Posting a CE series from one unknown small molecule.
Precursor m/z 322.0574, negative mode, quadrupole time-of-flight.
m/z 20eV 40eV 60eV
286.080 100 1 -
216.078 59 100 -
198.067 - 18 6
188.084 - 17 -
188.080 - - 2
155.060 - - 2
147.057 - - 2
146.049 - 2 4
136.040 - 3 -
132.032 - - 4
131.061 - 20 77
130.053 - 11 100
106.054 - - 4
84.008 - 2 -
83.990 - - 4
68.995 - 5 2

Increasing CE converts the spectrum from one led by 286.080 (C12H11F3N3O2-) to one led by 130.053 (C8H6N2-).
1. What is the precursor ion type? [M+Cl]-
2. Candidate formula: C12H12F3N3O2
3. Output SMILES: Cc1c(C(=O)NCC(O)C(F)(F)F)ccc2cncn12
